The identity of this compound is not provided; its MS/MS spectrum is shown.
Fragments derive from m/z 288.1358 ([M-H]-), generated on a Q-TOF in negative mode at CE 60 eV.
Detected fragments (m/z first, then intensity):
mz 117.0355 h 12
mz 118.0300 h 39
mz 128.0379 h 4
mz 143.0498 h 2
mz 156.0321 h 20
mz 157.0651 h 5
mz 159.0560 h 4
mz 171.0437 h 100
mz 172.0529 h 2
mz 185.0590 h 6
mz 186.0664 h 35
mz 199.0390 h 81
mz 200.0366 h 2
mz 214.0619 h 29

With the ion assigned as [M-H]-, the free molecule has mass 288.1358 + 1.0073 = 289.1431.
A 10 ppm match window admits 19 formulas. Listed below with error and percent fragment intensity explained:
C15H19N3O3 +1.5 ppm, 100%
C9H20N7O2P +5.1 ppm, 98%
C10H19F4N3O2 +6.0 ppm, 68%
C8H16FN9O2 +6.8 ppm, 99%
C13H18F3N3O +10.0 ppm, 78%
Parsimony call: C15H19N3O3 (+1.5 ppm, RDBE 8) beats C8H16FN9O2, which covers the fragments equally but needs more heteroatom kinds.
Key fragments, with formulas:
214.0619 C11H8N3O2-, loss of C4H10O
186.0664 C10H8N3O-, loss of C5H10O2
The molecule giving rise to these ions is CCOCC(=O)Nc1cc(-c2cccc(OC)c2)nn1C (C15H19N3O3).
